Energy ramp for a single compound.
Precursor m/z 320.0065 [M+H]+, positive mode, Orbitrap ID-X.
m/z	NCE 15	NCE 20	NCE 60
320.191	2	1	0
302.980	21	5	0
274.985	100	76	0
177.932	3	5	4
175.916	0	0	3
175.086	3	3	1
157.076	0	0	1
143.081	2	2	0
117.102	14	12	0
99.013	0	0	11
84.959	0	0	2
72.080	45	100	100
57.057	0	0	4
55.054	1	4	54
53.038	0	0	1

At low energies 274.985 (C9H12BrN2OS+) dominates the spectrum; 72.080 (C4H10N+) does so at high energies.
Q: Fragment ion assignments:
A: 302.980 C10H12BrN2O2S+, 274.985 C9H12BrN2OS+, 117.102 C5H13N2O+, 99.013 C4H5NS+, 72.080 C4H10N+, 55.054 C4H7+
Q: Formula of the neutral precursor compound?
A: C10H14BrN3O2S
Q: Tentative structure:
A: N(C(=O)NC(C(N)=O)C(C)C)c1cscc1Br
